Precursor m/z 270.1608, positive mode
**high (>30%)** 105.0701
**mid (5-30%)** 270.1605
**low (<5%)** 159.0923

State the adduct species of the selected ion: [M+H]+. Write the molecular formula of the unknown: C16H19N3O. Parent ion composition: C16H20N3O+. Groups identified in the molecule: nitrile, benzene ring. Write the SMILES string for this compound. Cc1ccc(CNc2oc(CC(C)C)nc2C#N)cc1. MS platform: Bruker timsTOF Pro 2. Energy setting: 20 eV. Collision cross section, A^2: 172.7.
